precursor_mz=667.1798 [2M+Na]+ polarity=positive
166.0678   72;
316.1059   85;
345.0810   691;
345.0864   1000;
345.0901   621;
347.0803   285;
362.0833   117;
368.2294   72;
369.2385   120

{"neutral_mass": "322.0963", "formula": "C13H17F3N2O2S", "smiles": "c1sc(C2(NC(=O)COCC(F)(F)F)CCCC2)nc1C", "instrument": "Bruker timsTOF Pro 2", "collision_energy": "40 eV", "ccs": "244.4"}
